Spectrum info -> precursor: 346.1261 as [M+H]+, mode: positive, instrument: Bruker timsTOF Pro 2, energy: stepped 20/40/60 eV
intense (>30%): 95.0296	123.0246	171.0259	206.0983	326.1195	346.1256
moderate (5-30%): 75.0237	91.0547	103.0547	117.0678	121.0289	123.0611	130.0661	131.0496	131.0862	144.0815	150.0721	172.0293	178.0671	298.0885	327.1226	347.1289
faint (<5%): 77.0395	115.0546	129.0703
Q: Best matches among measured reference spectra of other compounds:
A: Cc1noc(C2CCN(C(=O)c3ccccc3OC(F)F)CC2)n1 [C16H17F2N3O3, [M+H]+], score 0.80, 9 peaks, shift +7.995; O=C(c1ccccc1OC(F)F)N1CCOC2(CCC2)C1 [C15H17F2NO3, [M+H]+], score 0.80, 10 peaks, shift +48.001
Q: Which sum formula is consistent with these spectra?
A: C19H17F2NO3
Q: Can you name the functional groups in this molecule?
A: amide, benzene ring, pyrrolidine
Q: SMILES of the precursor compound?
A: O=C(c1ccccc1OC(F)F)N1CCC2(C1)OCc1ccccc12
